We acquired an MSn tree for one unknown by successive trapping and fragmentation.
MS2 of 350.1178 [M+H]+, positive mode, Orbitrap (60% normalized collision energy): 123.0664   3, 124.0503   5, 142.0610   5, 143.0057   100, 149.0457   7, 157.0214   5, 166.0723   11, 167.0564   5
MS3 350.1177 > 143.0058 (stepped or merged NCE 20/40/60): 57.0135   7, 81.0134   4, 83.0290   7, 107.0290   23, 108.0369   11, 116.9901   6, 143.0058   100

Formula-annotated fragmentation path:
C16H18ClFN5O+ -(C9H13N5O)-> C7H5ClF+
formula: C16H17ClFN5O
smiles: CC(C)C(Nc1nc2c(cnn2C)c(=O)[nH]1)c1ccc(Cl)cc1F
